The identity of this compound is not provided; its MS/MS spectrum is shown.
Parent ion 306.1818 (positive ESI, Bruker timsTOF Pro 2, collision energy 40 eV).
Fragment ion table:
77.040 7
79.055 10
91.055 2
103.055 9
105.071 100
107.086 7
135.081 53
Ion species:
[M+H]+
Mass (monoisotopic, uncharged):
305.1739
The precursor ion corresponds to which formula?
C16H24N3O3+
Label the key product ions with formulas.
135.081 C9H11O+, 107.086 C8H11+, 105.071 C8H9+, 103.055 C8H7+, 79.055 C6H7+, 77.040 C6H5+
How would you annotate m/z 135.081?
C9H11O+
Single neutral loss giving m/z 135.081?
C7H13N3O2
Any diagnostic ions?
77.040 = phenyl
Based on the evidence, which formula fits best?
C16H23N3O3
Note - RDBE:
7
Moieties:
amide; lactam; methoxy; tertiary amine; benzene ring; piperazine
Best-matching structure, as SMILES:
COc1ccc(C)cc1CN(C)CC(=O)N1CCNC(=O)C1
